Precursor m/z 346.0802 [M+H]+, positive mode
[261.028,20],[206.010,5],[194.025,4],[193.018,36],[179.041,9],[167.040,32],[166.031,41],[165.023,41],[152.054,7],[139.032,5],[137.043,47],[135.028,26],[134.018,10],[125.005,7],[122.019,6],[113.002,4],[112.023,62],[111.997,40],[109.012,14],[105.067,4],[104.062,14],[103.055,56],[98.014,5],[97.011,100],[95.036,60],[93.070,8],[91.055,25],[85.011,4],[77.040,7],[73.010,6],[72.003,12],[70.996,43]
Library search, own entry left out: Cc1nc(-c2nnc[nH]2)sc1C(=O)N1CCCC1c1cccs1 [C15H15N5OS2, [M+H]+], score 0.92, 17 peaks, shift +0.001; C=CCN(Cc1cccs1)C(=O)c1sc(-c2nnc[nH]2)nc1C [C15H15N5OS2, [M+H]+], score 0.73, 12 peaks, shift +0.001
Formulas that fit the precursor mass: C9H14F3N5O4S (+3.1 ppm), C15H15N5OS2 (+3.2 ppm), C12H17ClN5O3P (-8.2 ppm); 96 CHNOPSFCl formulas within 10 ppm
Composition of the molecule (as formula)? C15H15N5OS2
Anyone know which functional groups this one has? amide; pyrrolidine; thiophene; thiazole
2D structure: Cc1nc(-c2nnc[nH]2)sc1C(=O)N1CCCC1c1ccsc1
MS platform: Bruker timsTOF Pro 2
CE: 60 eV
CCS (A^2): 175.8
